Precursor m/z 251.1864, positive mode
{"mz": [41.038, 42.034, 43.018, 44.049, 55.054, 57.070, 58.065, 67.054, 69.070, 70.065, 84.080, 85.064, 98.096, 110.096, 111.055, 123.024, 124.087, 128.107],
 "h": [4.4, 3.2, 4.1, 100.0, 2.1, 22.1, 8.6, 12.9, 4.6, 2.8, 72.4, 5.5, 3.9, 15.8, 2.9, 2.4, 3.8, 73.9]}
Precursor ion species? [M+H]+. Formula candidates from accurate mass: C13H22N4O (-1.0 ppm), C12H26O5 (+4.4 ppm). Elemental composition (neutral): C13H22N4O. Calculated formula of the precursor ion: C13H23N4O+. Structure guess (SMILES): CC1CN(Cc2nnc(C3CC3)n2C)CCC1O. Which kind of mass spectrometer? Orbitrap ID-X. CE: NCE 60.
